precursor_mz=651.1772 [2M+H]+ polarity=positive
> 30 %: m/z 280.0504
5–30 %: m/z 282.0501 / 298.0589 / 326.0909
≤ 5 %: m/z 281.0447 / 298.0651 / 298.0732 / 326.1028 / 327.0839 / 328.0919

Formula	C12H15N5O4S
Instrument	Bruker timsTOF Pro 2
Collision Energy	40 eV
Ccs	232.6
